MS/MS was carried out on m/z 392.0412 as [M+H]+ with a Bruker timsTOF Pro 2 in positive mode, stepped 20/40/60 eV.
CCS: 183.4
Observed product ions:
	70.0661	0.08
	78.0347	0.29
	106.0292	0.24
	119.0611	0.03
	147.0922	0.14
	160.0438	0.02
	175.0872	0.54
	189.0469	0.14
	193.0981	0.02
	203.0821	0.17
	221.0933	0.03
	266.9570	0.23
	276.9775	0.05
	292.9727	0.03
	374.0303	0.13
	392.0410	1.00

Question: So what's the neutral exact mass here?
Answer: 391.0332
Question: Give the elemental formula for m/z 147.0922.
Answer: C9H11N2+
Question: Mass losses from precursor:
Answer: H2O (water) to 374.0303
Question: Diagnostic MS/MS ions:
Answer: 70.0661 = pyrrolinium (proline/pyrrolidine immonium)
Question: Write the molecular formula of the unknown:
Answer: C17H15BrFN3O2
Question: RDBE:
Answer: 11
Question: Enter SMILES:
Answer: O=C(Nc1ccc(F)cc1Br)c1cccc(C(=O)N2CCCC2)n1
